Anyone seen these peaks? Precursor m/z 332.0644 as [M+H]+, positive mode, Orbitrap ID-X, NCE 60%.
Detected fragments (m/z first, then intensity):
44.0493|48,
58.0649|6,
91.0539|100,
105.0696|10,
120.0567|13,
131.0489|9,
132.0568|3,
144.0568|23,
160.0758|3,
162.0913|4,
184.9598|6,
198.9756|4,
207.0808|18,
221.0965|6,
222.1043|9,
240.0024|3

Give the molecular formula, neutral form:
C17H18BrNO
Suggested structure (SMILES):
CN1CCc2cc(Br)c(O)cc2C(c2ccccc2)C1
